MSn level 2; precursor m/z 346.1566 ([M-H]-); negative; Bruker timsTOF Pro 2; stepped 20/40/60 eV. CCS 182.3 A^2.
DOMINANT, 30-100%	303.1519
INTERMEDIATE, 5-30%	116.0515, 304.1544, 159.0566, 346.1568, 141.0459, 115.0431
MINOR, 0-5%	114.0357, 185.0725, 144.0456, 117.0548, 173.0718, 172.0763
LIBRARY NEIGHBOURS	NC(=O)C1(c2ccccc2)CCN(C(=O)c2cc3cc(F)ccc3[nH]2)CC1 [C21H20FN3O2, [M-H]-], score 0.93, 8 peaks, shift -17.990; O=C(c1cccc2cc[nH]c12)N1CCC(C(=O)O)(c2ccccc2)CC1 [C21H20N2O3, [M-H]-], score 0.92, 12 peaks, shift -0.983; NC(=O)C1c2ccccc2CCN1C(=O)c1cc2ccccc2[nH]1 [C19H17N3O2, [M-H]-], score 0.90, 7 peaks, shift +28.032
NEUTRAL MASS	347.1634
CANDIDATE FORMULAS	C21H21N3O2 (+1.4 ppm), C13H26ClN7S (-5.8 ppm), C12H24F3N3O5 (-8.4 ppm); 51 CHNOPSFCl formulas within 10 ppm
FORMULA	C21H21N3O2
FRAGMENTS	303.1519 C20H19N2O-; 159.0566 C9H7N2O-; 116.0515 C8H6N-
SMILES	NC(=O)C1(c2ccccc2)CCN(C(=O)c2cccc3cc[nH]c23)CC1
